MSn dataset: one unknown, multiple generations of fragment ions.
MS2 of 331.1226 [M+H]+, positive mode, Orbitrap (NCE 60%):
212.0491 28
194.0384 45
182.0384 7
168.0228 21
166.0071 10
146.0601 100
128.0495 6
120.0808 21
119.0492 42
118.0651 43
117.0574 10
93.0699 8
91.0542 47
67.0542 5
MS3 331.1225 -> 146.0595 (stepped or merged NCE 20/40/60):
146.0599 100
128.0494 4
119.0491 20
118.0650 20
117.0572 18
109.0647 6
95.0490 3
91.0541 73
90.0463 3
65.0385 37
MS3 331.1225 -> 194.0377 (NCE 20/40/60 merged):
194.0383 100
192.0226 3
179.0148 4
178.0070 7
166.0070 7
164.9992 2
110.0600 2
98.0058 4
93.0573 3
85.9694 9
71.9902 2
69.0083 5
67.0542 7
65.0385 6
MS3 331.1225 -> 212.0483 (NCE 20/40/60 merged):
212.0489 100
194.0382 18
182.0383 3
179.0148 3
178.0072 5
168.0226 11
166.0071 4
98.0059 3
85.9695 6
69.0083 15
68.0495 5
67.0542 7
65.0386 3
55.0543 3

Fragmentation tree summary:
C16H19N4O2S+ -(C7H11N3OS)-> C9H8NO+
C16H19N4O2S+ -(C8H11NO)-> C8H8N3OS+
C16H19N4O2S+ -(C8H9N)-> C8H10N3O2S+
FORMULA: C16H18N4O2S
SMILES: O=C(Nc1nnc(C2CCOCC2)s1)N1Cc2ccccc2C1
